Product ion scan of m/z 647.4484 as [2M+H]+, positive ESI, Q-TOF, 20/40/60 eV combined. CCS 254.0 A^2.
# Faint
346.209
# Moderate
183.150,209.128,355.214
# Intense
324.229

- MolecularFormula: C17H29N3O3
- Annotated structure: C1CC(O)CCC1NC(=O)N1CCC(N2CCCCC2=O)CC1
- Name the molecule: 2-oxo-N-[(1r,4r)-4-hydroxycyclohexyl]-[1,4'-bipiperidine]-1'-carboxamide
